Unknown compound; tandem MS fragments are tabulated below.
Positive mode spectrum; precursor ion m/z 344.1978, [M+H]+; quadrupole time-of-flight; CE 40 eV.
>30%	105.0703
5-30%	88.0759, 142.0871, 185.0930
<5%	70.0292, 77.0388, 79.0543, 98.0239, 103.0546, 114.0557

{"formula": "C19H25N3O3", "smiles": "C#CCN(Cc1ccc(C)cc1)C(=O)NCCC(=O)N1CCOCC1", "name": "3-[(4-methylphenyl)methyl]-1-[3-(morpholin-4-yl)-3-oxopropyl]-3-(prop-2-yn-1-yl)urea"}
